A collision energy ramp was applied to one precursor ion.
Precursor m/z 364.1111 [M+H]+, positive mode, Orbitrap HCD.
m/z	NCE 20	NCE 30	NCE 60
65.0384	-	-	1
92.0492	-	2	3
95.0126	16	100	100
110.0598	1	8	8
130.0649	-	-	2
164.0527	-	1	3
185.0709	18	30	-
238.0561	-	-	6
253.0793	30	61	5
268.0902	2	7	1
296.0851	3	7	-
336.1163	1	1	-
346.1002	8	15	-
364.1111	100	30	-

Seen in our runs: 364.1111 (C20H18N3O2S+) tops the low-energy scan, 95.0126 (C5H3O2+) tops the high-energy scan.
{"fragments": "346.1002 C20H16N3OS+; 253.0793 C15H13N2S+; 185.0709 C11H9N2O+; 95.0126 C5H3O2+", "formula": "C20H17N3O2S", "smiles": "CCc1ccc2nc(N(Cc3ccccn3)C(=O)c3ccco3)sc2c1"}
